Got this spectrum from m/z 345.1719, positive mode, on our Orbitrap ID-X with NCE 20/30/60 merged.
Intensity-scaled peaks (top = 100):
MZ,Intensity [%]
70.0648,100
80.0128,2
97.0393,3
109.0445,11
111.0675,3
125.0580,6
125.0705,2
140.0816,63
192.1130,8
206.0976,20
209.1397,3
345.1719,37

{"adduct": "[M+H]+", "fragments": "209.1397 C10H17N4O+; 206.0976 C12H13FNO+; 192.1130 C10H14N3O+; 140.0816 C6H10N3O+; 125.0580 C5H7N3O+; 109.0445 C7H6F+; 70.0648 C4H8N+", "formula": "C18H21FN4O2", "rdbe": "10", "smiles": "CN(C)c1ccc(OC2CCN(C(=O)Cc3ccc(F)cc3)C2)nn1"}
